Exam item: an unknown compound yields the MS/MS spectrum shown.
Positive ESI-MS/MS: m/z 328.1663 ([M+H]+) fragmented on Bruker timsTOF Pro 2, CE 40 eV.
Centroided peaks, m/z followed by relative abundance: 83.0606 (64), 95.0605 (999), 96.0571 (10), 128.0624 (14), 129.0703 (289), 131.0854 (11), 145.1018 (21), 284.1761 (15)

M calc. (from [M+H]+): 328.1663 - 1.0073 = 327.1590 Da
36 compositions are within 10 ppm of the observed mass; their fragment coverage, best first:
C15H22FN3O4 -1.3 ppm, 100%
C18H21N3O3 +2.2 ppm, 100%
C12H22N7O2P +5.4 ppm, 100%
Candidate C18H21N3O3 preferred (+2.2 ppm, RDBE 10); candidates such as C15H22FN3O4 achieve the same coverage only with more heteroatom kinds.
Explained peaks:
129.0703 C10H9+, loss of C8H13N3O3
95.0605 C5H7N2+, loss of C13H15NO3
83.0606 C4H7N2+, loss of C14H15NO3
So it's Cn1nccc1C(NC(=O)CC1CCc2ccccc2C1)C(=O)O, which fits C18H21N3O3.
